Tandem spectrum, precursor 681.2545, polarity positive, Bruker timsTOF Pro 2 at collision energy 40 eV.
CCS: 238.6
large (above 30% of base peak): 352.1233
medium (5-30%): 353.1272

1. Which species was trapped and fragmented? [2M+Na]+
2. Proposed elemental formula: C18H17F2N3O
3. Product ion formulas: 352.1233 C18H17F2N3NaO+
